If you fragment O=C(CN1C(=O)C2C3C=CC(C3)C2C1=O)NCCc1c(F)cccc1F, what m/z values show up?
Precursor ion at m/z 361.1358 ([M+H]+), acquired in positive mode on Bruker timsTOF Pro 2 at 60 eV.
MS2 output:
Masse 110.0239 Int. 1.00
Masse 141.0516 Int. 0.83
Masse 121.0457 Int. 0.28
Masse 101.0389 Int. 0.20
Masse 82.0288 Int. 0.14
Masse 170.0795 Int. 0.03
